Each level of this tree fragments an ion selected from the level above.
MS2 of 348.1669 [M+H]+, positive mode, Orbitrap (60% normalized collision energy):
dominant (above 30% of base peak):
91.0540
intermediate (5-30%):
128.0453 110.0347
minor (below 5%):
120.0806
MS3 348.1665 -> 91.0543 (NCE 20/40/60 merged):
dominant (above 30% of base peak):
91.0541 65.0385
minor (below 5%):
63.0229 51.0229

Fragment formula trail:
C16H22N5O4+ -(C9H15N5O4)-> C7H7+
Formula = C16H21N5O4
Smiles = NC(=O)c1ncn(C2OC(CNCc3ccccc3)C(O)C2O)c1N
